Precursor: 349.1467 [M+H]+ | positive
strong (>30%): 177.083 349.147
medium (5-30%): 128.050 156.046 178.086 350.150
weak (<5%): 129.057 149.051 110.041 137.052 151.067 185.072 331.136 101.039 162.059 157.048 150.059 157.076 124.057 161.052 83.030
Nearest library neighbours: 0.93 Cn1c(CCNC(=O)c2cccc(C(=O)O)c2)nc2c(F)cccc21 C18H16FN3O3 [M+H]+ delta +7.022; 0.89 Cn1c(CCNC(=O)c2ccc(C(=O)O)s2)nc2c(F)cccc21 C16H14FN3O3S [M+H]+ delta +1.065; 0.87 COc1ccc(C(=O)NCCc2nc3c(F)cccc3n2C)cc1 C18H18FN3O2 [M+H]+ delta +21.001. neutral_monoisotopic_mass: 348.1386. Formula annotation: C20H17FN4O. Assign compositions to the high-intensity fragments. 177.083 C10H10FN2+, 156.046 C10H6NO+, 149.051 C8H6FN2+, 128.050 C9H6N+. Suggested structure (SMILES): Cn1c(CCNC(=O)c2ccc3ncccc3c2)nc2c(F)cccc21. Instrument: Bruker timsTOF Pro 2. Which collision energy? stepped 20/40/60 eV. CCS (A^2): 186.2.
